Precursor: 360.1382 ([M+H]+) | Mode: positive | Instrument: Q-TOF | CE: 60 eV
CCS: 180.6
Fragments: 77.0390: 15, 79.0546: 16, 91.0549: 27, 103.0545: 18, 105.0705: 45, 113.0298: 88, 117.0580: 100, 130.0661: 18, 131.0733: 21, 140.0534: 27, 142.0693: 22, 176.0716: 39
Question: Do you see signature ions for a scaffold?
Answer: 91.0549 = benzyl/tropylium; 77.0390 = phenyl
Question: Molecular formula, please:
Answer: C18H21N3O3S
Question: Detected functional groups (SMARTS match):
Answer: amide, carbamate, benzene ring, thiazole
Question: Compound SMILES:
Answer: CCCc1nc(C)c(C(=O)NCc2cccc(N3CCOC3=O)c2)s1
